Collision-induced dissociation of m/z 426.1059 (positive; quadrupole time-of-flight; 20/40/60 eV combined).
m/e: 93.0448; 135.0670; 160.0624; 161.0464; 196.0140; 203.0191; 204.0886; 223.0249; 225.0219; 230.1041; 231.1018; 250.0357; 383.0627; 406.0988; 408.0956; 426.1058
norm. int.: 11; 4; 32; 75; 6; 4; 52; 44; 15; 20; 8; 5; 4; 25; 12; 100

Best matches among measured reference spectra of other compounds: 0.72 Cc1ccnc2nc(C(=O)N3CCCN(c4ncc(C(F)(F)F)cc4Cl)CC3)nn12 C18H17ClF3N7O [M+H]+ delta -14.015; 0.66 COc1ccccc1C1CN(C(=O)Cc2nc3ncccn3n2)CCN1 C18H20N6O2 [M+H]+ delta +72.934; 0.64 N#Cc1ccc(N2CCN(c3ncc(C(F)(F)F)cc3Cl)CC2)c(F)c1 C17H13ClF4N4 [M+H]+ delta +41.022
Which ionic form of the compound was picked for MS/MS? [M+H]+
Elemental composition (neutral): C17H15ClF3N7O
Fragment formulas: 223.0249 C8H7ClF3N2+, 204.0886 C9H10N5O+, 161.0464 C7H5N4O+
Molecular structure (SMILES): Cc1ccnc2nc(C(=O)N3CCN(c4ncc(C(F)(F)F)cc4Cl)CC3)nn12
